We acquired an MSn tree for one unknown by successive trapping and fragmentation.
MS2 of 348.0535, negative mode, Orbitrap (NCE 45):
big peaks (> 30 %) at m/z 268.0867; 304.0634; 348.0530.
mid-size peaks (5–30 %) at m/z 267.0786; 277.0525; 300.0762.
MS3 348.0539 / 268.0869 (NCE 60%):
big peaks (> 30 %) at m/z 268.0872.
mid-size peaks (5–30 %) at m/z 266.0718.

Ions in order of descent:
C19H11ClN3O2-, minus CHClO2 gives C18H10N3-
ADDUCT	[M-H]-
FORMULA	C19H12ClN3O2
SMILES	O=C(O)c1ccc2c(c1)nc(Nc1cccc(Cl)c1)c1ccncc12
NAME	Silmitasertib
